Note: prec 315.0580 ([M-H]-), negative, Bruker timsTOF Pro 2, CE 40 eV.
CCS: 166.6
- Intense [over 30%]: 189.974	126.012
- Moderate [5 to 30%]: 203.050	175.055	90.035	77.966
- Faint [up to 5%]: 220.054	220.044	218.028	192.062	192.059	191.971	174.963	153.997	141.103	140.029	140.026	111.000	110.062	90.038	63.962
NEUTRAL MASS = 316.0648
PRECURSOR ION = C13H16ClN2O3S-
FRAGMENTS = 203.050 C7H11N2O3S-; 189.974 C6H5ClNO2S-; 175.055 C6H11N2O2S-
FORMULA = C13H17ClN2O3S
RDBE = 6
GROUPS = amide, sulfonamide, benzene ring, aryl chloride
SMILES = CNC(=O)C1(NS(=O)(=O)c2ccccc2Cl)CCCC1
